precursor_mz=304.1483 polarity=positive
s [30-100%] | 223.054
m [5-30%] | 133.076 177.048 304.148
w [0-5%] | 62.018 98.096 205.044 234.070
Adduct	[M+H]+
Formula	C16H21N3OS
Fragments	177.048 C9H9N2S+
Groups	amide; piperidine; thiazole
Smiles	Cc1ccc(-c2nc(C(=O)N3CCCCC3C)cs2)n1C
Instrument	Orbitrap ID-X
Collision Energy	30% (normalized)
